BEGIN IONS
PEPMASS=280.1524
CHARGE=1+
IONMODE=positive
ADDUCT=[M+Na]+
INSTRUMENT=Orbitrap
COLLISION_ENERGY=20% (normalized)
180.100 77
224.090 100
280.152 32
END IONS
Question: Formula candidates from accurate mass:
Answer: C13H23NO4 (+1.8 ppm), C14H19N5 (-3.4 ppm)
Question: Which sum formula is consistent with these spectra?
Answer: C13H23NO4
Question: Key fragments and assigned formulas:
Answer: 224.090 C9H15NNaO4+; 180.100 C8H15NNaO2+
Question: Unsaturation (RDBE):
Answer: 3
Question: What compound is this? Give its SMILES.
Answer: COC(=O)C1(C)CCCN(C(=O)OC(C)(C)C)C1
